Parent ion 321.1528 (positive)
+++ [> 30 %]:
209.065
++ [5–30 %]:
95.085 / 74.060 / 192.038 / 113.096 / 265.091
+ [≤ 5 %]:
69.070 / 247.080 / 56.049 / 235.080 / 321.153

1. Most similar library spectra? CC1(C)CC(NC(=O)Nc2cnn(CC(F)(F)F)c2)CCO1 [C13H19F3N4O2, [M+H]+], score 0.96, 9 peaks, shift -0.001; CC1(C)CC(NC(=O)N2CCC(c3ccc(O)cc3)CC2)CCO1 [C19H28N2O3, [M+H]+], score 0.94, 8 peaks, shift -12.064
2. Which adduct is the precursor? [M+H]+
3. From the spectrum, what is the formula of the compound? C13H19F3N4O2
4. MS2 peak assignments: 209.065 C6H8F3N4O+, 192.038 C6H5F3N3O+, 113.096 C7H13O+, 95.085 C7H11+, 74.060 C3H8NO+
5. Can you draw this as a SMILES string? c1cn(CC(F)(F)F)nc1NC(=O)NC1CCOC(C)(C)C1
6. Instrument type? Orbitrap ID-X
7. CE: NCE 20%
